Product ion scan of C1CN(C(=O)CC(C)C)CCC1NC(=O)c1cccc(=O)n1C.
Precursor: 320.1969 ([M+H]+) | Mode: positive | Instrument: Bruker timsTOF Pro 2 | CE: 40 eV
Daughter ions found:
84.0811   92, 108.0451   26, 110.0605   25
121.0398   15, 136.0398   16, 153.0666   78
219.1142   12, 236.1402   100
